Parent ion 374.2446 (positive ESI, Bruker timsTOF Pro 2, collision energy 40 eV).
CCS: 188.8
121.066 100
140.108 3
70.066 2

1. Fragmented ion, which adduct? [M+H]+
2. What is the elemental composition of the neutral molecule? C21H31N3O3
3. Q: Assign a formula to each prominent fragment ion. 121.066 C8H9O+
4. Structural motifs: amide; methoxy; tertiary amine; benzene ring; piperazine; pyrrolidine
5. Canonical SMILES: COc1ccc(CN2CCN(C(=O)C3CCCN3C(=O)C(C)C)CC2)cc1
